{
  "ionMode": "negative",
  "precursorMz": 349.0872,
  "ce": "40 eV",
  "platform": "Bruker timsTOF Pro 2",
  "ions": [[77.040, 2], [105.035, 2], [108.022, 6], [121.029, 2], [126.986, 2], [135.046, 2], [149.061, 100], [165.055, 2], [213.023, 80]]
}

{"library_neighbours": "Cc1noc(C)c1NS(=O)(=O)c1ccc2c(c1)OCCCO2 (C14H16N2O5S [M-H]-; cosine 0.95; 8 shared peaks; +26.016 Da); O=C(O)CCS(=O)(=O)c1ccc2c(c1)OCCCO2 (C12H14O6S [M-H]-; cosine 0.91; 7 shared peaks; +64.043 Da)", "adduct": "[M-H]-", "candidate_formulas": "C16H18N2O5S (+2.4 ppm), C12H18N2O10 (-4.8 ppm), C11H18F4N2O4S (+6.1 ppm), C17H19FN2OS2 (+6.3 ppm), C9H18F4N6S2 (-7.3 ppm); 115 CHNOPSFCl formulas within 10 ppm", "formula": "C16H18N2O5S", "name": "N-(5-cyclopropyl-3-methyl-1,2-oxazol-4-yl)-3,4-dihydro-2H-1,5-benzodioxepine-7-sulfonamide", "smiles": "C1CCOc2cc(S(=O)(=O)Nc3c(C)noc3C3CC3)ccc2O1"}
